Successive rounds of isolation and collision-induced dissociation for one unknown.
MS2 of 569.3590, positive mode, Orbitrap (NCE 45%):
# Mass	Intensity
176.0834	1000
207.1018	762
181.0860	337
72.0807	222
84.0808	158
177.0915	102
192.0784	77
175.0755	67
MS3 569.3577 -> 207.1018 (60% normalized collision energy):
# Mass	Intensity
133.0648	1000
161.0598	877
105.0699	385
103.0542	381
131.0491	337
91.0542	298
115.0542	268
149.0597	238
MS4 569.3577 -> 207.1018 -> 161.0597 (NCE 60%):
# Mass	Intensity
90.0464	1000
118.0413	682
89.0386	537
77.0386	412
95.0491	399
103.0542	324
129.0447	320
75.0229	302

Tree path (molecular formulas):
C33H49N2O6+ -(C21H34N2O3)-> C12H15O3+ -(C2H6O)-> C10H9O2+
Which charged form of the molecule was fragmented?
[M+H]+
Neutral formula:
C33H48N2O6
SMILES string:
COc1cc(C=CCCCN2CCCN(CCCC=Cc3cc(OC)c(OC)c(OC)c3)CC2)cc(OC)c1OC
